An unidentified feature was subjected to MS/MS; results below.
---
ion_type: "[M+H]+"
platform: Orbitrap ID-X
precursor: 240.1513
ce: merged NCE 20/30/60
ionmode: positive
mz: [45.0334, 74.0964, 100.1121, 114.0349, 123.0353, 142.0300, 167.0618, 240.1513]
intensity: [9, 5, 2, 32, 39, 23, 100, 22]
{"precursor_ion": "C12H19FN3O+", "fragments": "167.0618 C8H8FN2O+, 123.0353 C6H4FN2+, 74.0964 C4H12N+", "formula": "C12H18FN3O", "smiles": "CCN(CC)CCNC(=O)c1ccc(F)cn1", "name": "Melanin probe-1"}
